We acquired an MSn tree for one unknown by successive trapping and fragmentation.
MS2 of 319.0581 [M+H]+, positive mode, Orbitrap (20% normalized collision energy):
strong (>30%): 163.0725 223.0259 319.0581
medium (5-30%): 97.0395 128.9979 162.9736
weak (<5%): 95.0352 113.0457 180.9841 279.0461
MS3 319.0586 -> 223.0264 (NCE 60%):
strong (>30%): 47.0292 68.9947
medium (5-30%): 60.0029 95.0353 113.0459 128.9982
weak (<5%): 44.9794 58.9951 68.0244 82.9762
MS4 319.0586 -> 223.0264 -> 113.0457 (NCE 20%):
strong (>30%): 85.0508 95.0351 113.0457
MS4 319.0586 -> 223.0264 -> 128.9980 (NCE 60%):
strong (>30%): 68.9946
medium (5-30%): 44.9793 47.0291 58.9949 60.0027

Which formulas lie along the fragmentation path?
C10H10F3N6OS+ -(C4H4N2O)-> C6H6F3N4S+ -(C3H2N4)-> C3H4F3S+
1. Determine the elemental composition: C10H9F3N6OS
2. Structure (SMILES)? CC(SC(F)(F)F)C(=O)Nc1ncnn1-c1ncccn1
